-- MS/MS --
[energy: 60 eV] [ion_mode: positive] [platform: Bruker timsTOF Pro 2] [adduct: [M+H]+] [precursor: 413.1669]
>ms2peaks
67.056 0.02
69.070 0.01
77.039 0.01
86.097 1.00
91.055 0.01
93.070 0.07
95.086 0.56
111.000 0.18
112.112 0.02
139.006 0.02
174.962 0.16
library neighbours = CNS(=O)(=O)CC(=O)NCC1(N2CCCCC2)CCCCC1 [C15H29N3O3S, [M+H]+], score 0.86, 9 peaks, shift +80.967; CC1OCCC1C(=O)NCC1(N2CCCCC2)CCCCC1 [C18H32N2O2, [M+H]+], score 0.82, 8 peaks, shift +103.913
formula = C20H29ClN2O3S
groups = amide, sulfone, tertiary amine, benzene ring, piperidine, aryl chloride
smiles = O=C(CS(=O)(=O)c1ccc(Cl)cc1)NCC1(N2CCCCC2)CCCCC1
name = 2-(4-chlorobenzenesulfonyl)-N-{[1-(piperidin-1-yl)cyclohexyl]methyl}acetamide
